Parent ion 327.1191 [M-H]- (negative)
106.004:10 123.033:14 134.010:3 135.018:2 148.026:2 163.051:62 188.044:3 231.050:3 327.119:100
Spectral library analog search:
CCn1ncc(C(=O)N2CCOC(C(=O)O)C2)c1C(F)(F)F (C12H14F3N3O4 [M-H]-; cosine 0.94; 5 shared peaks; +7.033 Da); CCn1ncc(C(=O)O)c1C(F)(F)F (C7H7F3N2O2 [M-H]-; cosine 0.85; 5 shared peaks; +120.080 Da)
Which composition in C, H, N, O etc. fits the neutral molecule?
C13H15F3N6O
Propose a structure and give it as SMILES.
CCn1cc(C(=O)Nc2nnc(C)n2C2CC2)c(C(F)(F)F)n1
Instrument:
Bruker timsTOF Pro 2
Collision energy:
20/40/60 eV combined
CCS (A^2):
176.3
